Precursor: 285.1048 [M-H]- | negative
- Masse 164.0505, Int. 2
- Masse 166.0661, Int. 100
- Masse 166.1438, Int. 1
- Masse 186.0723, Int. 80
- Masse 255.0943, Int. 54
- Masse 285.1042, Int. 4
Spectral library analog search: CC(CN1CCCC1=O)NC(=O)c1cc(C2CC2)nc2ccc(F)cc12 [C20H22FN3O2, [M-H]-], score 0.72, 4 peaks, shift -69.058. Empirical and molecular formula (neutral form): C16H15FN2O2. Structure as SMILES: O=C(NC1COC1)c1cc(C2CC2)nc2ccc(F)cc12. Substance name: 2-cyclopropyl-6-fluoro-N-(oxetan-3-yl)quinoline-4-carboxamide. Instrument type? Bruker timsTOF Pro 2. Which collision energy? stepped 20/40/60 eV. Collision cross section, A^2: 170.2.
